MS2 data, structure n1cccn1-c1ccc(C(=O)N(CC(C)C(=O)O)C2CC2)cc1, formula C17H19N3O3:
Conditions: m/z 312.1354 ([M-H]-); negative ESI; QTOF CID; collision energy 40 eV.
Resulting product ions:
- dominant: 143.0606
- intermediate: 116.0517,82.0306
Collision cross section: 188.2
